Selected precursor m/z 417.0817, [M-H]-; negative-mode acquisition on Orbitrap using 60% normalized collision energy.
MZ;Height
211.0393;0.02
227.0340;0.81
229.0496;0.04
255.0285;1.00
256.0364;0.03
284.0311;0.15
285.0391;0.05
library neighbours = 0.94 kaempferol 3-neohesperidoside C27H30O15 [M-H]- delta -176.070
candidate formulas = C14H22ClF6O3P (-2.3 ppm), C20H18O10 (-2.4 ppm), C15H22Cl2F6O2 (-2.7 ppm); 136 CHNOPSFCl formulas within 5 ppm
formula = C20H18O10
neutral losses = C5H8O4 (an anhydropentose) to 285.0391
np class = Shikimates and Phenylpropanoids > Flavonoids > Flavonols
smiles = O=c1c(OC2OCC(O)C(O)C2O)c(-c2ccc(O)cc2)oc2cc(O)cc(O)c12
reported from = Rosa gallica, Rosa chinensis
